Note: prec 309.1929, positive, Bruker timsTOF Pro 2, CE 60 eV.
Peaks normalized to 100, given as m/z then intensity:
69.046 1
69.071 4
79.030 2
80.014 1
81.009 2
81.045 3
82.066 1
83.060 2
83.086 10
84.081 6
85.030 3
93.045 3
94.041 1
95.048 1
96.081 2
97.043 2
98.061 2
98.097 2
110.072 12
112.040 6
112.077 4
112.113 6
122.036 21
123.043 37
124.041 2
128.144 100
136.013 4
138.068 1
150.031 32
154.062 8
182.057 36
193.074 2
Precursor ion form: [M+H]+. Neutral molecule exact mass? 308.1848. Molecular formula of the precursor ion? C15H25N4O3+. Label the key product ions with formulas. 182.057 C7H8N3O3+, 150.031 C6H4N3O2+, 128.144 C8H18N+, 122.036 C5H4N3O+, 110.072 C5H8N3+. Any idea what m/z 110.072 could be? C5H8N3+. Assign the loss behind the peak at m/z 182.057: C8H17N. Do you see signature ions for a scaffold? 84.081 = tetrahydropyridinium (piperidine type). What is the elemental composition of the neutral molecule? C15H24N4O3. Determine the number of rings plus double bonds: 6. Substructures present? ester, methoxy, urea, piperidine, pyrazole. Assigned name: methyl 1-methyl-3-{[4-(propan-2-yl)piperidine-1-carbonyl]amino}-1H-pyrazole-5-carboxylate. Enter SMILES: COC(=O)c1cc(NC(=O)N2CCC(C(C)C)CC2)nn1C.
